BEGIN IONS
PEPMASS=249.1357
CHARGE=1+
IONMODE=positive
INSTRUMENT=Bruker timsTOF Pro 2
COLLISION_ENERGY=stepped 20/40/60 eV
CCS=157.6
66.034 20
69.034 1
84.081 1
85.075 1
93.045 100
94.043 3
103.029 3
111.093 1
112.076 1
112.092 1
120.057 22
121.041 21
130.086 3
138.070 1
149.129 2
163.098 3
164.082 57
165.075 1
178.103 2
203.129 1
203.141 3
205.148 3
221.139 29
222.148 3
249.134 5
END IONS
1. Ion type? [M+H]+
2. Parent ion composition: C12H17N4O2+
3. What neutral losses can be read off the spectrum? CO (carbon monoxide) to 221.139
4. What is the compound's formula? C12H16N4O2
5. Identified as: 4-(6-aminopyridine-2-carbonyl)-3-ethylpiperazin-2-one
6. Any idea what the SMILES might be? CCC1C(=O)NCCN1C(=O)c1cccc(N)n1
